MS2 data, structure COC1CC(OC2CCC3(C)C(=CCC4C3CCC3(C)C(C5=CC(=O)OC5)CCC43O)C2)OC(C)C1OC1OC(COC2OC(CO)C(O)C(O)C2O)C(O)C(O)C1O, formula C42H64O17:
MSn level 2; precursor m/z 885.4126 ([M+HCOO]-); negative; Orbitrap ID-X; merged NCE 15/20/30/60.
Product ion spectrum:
m/z | 59.0135 | 71.0135 | 73.0292 | 85.0292 | 89.0241 | 101.0242 | 113.0243 | 119.0348 | 125.0242 | 143.0350 | 159.0299 | 161.0455 | 179.0561 | 221.0666 | 323.0975 | 515.3035
RA | 29 | 76 | 21 | 45 | 41 | 100 | 51 | 21 | 15 | 17 | 14 | 94 | 13 | 14 | 18 | 12
assignment | C2H3O2- | C3H3O2- | C3H5O2- | C4H5O2- | C3H5O3- | C4H5O3- | C5H5O3- | C4H7O4- | C6H5O3- | C6H7O4- | C6H7O5- | C6H9O5- | C6H11O6- | C8H13O7- | C12H19O10- | -
